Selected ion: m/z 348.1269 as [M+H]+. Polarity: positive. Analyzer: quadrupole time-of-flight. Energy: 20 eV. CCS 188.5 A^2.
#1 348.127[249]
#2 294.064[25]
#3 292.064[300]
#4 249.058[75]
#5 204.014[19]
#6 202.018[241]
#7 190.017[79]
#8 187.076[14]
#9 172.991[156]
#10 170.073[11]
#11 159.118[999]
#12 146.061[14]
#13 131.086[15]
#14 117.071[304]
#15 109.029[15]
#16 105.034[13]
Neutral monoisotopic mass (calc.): 347.1191
Which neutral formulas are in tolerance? C18H21NO4S (+1.4 ppm), C10H17N7O7 (+2.0 ppm), C16H23F2NOS2 (+2.0 ppm), C10H21Cl2F2N7 (-2.1 ppm), C15H19F2NO6 (+4.6 ppm); 72 CHNOPSFCl formulas within 10 ppm
Proposed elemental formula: C18H21NO4S
Precursor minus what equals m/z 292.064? C4H8
Anyone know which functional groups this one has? amide, sulfone, benzene ring, furan
Any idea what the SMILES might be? CC1(C)CC1(CNC(=O)c1ccc(S(C)(=O)=O)o1)c1ccccc1
